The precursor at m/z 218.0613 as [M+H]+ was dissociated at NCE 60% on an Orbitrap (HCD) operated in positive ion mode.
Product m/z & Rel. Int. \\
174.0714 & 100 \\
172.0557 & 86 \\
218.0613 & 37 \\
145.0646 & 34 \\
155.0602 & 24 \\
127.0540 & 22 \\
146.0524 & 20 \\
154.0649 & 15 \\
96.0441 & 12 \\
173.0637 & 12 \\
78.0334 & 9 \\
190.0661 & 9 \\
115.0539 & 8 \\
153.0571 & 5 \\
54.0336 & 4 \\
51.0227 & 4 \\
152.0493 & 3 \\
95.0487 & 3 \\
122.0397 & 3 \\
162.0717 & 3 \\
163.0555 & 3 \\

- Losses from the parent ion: CO2 (carbon dioxide) to 174.0714; CH2O2 (formic acid (or H2O + CO)) to 172.0557
- So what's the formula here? C12H8FNO2
- Translate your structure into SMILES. OC(=O)c1ccc(-c2ccncc2)c(F)c1
